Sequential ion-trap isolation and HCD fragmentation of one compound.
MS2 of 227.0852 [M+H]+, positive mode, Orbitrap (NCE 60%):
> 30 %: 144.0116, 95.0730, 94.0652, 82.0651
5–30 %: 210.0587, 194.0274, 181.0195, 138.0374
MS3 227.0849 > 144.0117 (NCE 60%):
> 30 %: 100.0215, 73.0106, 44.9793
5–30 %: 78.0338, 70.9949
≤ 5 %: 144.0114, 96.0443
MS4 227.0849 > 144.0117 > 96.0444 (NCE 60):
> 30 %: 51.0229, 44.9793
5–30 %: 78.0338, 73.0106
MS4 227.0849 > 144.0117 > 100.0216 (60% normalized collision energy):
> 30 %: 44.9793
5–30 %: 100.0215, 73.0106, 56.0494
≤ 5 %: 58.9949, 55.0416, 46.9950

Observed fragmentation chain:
C10H15N2O2S+ -(C5H9N)-> C5H6NO2S+ -(OS)-> C5H6NO+
C10H15N2O2S+ -(C5H9N)-> C5H6NO2S+ -(CO2)-> C4H6NS+
{"formula": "C10H14N2O2S", "smiles": "Cc1nc(C2CCNCC2)sc1C(=O)O"}
